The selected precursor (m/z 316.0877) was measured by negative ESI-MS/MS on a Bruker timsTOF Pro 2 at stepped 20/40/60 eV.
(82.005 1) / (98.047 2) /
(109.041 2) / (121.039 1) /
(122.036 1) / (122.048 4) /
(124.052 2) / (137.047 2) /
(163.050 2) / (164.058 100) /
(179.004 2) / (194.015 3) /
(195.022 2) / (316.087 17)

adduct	[M-H]-
neutral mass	317.0946
formula	C14H15N5O2S
rdbe	10
groups	methoxy, thioether, benzene ring, pyrimidine
smiles	COc1cccc(CSCc2cc(=O)n3nc(N)[nH]c3n2)c1
name	2-amino-5-({[(3-methoxyphenyl)methyl]sulfanyl}methyl)-3H,7H-[1,2,4]triazolo[1,5-a]pyrimidin-7-one
